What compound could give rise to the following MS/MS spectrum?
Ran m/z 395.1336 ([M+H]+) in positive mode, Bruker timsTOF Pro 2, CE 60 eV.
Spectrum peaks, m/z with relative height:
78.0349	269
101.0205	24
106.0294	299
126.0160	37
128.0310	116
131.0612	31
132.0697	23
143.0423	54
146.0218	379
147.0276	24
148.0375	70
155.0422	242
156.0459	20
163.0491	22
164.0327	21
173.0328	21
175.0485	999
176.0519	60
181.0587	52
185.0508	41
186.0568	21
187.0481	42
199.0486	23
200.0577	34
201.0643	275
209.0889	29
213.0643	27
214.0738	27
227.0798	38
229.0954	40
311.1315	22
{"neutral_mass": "394.1253", "formula": "C18H17F3N4O3", "rdbe": "11", "name": "5-({1-[5-(trifluoromethyl)pyridin-2-yl]piperidin-4-yl}carbamoyl)pyridine-2-carboxylic acid", "smiles": "O=C(NC1CCN(c2ccc(C(F)(F)F)cn2)CC1)c1ccc(C(=O)O)nc1"}
